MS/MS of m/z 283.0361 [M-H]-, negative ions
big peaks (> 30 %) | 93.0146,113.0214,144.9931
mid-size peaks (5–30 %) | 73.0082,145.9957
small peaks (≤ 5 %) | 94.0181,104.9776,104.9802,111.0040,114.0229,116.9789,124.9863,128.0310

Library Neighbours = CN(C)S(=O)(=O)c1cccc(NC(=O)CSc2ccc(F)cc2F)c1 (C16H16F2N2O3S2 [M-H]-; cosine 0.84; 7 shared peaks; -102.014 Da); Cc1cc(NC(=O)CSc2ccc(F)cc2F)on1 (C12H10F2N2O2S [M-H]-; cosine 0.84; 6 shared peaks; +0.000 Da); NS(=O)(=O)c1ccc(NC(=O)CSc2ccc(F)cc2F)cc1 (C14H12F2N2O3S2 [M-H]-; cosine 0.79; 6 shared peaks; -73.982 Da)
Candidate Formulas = C12H10F2N2O2S (+1.0 ppm), C11H9FN2O6 (-3.8 ppm), C18H8N2S (+9.0 ppm); 50 CHNOPSFCl formulas within 10 ppm
Formula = C12H10F2N2O2S
Precursor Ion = C12H9F2N2O2S-
Fragments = 144.9931 C6H3F2S-; 124.9863 C6H2FS-; 113.0214 C6H3F2-; 104.9802 C6HS-; 93.0146 C6H2F-; 73.0082 C6H-
Smiles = C(Sc1ccc(F)c(F)c1)C(=O)Nc1cc(C)no1
Instrument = Bruker timsTOF Pro 2
Collision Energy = 60 eV
Ccs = 161.2
